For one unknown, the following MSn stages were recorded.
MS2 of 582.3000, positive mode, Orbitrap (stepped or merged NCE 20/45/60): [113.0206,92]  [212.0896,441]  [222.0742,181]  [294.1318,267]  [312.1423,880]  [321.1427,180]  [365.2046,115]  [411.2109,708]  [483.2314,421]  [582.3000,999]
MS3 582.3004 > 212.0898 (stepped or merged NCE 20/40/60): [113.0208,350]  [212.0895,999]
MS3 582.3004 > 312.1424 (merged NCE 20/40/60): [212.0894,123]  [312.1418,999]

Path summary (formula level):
C26H45N3NaO10+ -(C18H30N2O6)-> C8H15NNaO4+
Q: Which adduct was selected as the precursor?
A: [M+Na]+
Q: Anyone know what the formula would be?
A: C26H45N3O10
Q: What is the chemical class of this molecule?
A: Peptidomimetics / Depsipeptides
Q: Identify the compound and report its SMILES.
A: CC(O)C(=O)NC(C(=O)OC(C(=O)NC(C(=O)OC(C)C(=O)NC(C(=O)O)C(C)C)C(C)C)C(C)C)C(C)C
